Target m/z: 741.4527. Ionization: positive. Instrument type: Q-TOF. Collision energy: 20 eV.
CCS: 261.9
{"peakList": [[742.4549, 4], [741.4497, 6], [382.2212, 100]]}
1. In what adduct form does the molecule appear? [2M+Na]+
2. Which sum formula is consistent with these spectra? C19H29N5O2
3. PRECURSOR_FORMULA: C38H58N10NaO4+
